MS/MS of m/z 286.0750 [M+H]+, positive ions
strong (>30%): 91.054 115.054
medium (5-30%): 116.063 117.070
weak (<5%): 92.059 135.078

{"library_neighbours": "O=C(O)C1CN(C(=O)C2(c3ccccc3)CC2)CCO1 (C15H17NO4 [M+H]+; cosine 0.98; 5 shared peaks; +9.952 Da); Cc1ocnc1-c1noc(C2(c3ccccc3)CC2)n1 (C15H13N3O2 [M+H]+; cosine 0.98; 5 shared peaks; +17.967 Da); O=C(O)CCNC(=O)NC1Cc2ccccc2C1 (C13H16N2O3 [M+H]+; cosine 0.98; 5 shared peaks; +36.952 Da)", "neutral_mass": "285.0671", "candidate_formulas": "C12H13ClFN3O2 (-1.1 ppm), C12H15NO5S (+2.2 ppm), C7H10F3N5O4 (-2.7 ppm), C8H14F2N3O4P (-4.5 ppm), C8H15NO10 (-6.6 ppm); 34 CHNOPSFCl formulas within 10 ppm", "formula": "C12H15NO5S", "diagnostic_ions": "91.054 = benzyl/tropylium", "name": "2-(2,3-dihydro-1H-indene-5-sulfonamido)-3-hydroxypropanoic acid", "smiles": "O=C(O)C(CO)NS(=O)(=O)c1ccc2c(c1)CCC2", "instrument": "Bruker timsTOF Pro 2", "collision_energy": "60 eV", "ccs": "163.0"}
